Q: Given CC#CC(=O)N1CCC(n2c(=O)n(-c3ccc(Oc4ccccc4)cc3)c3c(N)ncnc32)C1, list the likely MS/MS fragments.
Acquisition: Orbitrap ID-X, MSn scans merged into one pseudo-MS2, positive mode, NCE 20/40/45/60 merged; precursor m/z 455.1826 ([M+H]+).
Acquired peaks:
mz_array = [455.182, 320.114, 227.080, 226.072, 198.077, 171.066, 150.041, 144.055, 136.076, 123.030, 70.065, 67.018];
intensity_array = [49, 96, 27, 39, 10, 8, 22, 16, 100, 17, 40, 74];
ann = ["C25H23N6O3+", "C17H14N5O2+", "", "C11H8N5O+", "C10H8N5+", "", "C5H4N5O+", "", "C8H10NO+", "", "C4H8N+", "C4H3O+"]
